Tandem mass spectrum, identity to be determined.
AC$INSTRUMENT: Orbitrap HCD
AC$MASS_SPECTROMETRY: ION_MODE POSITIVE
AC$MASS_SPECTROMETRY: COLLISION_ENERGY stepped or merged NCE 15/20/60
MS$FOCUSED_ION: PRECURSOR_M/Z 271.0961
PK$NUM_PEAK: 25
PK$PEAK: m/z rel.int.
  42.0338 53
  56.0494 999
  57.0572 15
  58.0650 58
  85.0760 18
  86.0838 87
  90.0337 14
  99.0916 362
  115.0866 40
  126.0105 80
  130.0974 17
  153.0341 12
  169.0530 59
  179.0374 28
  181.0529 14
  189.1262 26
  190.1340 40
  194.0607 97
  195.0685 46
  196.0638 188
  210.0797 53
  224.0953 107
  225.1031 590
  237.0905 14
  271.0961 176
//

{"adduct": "[M+H]+", "formula": "C11H15ClN4O2", "name": "Nitenpyram", "smiles": "CCN(Cc1ccc(Cl)nc1)C(=C[N+](=O)[O-])NC"}
